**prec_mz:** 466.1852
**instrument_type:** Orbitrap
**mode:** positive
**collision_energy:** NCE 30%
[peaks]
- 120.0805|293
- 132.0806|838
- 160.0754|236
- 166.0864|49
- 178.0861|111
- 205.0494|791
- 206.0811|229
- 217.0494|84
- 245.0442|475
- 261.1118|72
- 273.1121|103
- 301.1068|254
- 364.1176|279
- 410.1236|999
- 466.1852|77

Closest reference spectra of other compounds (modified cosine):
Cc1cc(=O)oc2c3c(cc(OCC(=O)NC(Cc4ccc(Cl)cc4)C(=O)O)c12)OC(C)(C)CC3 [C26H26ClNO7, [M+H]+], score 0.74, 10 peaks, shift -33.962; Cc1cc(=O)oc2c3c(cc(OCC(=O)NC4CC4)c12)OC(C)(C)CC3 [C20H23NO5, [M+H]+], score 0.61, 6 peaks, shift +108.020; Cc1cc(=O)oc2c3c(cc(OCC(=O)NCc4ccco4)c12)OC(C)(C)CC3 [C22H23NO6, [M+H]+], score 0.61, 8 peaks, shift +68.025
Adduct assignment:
[M+H]+
So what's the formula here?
C26H27NO7
What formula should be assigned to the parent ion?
C26H28NO7+
Major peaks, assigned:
410.1236 C22H20NO7+, 205.0494 C11H9O4+, 132.0806 C9H10N+
Annotated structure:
Cc1cc(=O)oc2c3c(cc(OCC(=O)NC(Cc4ccccc4)C(=O)O)c12)OC(C)(C)CC3
